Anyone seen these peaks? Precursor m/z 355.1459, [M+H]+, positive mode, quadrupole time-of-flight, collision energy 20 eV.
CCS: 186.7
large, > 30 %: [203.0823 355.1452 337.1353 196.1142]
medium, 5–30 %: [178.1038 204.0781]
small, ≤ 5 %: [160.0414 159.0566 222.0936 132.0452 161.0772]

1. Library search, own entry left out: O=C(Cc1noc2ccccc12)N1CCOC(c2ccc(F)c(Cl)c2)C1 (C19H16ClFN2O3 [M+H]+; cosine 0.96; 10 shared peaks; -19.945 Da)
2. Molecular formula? C20H19FN2O3
3. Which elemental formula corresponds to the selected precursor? C20H20FN2O3+
4. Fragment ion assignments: 337.1353 C20H18FN2O2+, 196.1142 C11H15FNO+, 178.1038 C11H13FN+
5. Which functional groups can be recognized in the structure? amide; benzene ring; morpholine; aryl fluoride
6. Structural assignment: Cc1cc(C2CN(C(=O)Cc3noc4ccccc34)CCO2)ccc1F
